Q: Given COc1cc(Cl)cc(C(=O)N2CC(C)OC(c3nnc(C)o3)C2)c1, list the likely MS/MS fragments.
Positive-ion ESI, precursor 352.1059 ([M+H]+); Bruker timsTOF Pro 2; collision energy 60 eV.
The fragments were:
169.007	33	C8H6ClO2+
141.011	67	C7H6ClO+
139.006	2
125.987	100
113.016	10	C6H6Cl+
111.000	53	C6H4Cl+
97.993	6	C5H3Cl+
77.040	28	C6H5+
75.024	3	C6H3+
Collision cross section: 181.6
